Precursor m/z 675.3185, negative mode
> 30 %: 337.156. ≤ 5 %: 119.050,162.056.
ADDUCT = [2M-H]-
FORMULA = C20H22N2O3
SMILES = c1ccc2c(c1)C1(CCN(C(=O)NC(C)c3cccc(O)c3)C1)OC2
INSTRUMENT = Bruker timsTOF Pro 2
COLLISION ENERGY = stepped 20/40/60 eV
CCS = 250.1
